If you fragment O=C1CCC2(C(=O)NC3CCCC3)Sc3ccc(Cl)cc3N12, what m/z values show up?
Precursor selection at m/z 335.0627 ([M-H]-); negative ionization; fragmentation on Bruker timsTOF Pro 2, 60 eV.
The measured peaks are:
64.0198 3 C4H2N-
66.0348 7 C4H4N-
109.0171 20
110.0251 100 C5H4NO2-
131.9904 5 C7H2NS-
156.9765 11
160.0238 3 C9H6NS-
167.9681 52 C7H3ClNS-
178.0876 24 C10H12NO2-
